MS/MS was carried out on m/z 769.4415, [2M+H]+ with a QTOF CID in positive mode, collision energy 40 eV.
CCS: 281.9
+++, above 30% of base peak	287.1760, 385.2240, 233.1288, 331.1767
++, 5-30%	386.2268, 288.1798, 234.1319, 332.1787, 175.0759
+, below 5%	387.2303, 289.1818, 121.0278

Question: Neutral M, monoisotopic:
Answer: 384.2161
Question: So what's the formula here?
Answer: C21H28N4O3
Question: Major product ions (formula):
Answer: 385.2240 C21H29N4O3+, 331.1767 C17H23N4O3+, 287.1760 C17H23N2O2+, 233.1288 C13H17N2O2+, 175.0759 C11H11O2+
Question: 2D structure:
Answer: CCc1noc(C(C)N2CCN(C(=O)c3ccccc3OCC3CC3)CC2)n1
